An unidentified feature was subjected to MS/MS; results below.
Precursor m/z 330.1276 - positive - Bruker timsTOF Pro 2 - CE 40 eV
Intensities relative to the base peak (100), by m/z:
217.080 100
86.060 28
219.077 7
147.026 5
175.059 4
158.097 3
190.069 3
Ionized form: [M+H]+. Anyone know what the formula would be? C17H19N3O2S. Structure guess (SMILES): N1CCOCC1C(=O)Nc1nc(-c2ccc3c(c2)CCC3)cs1.
